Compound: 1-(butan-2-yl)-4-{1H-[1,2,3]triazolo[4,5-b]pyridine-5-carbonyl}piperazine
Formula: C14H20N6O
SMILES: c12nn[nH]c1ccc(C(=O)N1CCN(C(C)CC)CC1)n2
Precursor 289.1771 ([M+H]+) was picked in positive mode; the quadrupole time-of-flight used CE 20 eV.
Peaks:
119.0244 235
143.1550 187 C8H19N2+
162.0667 259
190.0731 114 C8H8N5O+
205.1090 264
233.1149 150 C10H13N6O+
261.1716 954
289.1778 999 C14H21N6O+
Ion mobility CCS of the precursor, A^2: 166.8
